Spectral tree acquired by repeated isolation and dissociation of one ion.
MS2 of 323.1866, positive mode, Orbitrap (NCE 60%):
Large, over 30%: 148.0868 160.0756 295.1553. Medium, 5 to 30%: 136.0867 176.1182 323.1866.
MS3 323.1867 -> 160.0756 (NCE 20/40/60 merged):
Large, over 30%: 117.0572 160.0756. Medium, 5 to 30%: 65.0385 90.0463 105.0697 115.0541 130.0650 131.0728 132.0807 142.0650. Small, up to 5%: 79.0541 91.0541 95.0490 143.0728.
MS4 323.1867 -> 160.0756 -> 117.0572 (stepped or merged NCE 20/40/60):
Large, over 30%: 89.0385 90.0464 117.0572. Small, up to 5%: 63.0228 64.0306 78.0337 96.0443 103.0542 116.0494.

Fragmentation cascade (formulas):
C19H23N4O+ -(C9H13N3)-> C10H10NO+ -(C2H3O)-> C8H7N+
{"adduct": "[M+H]+", "formula": "C19H22N4O", "smiles": "O=c1cccc2n1CC1CC2CN(c2cc(C3CCC3)ncn2)C1"}
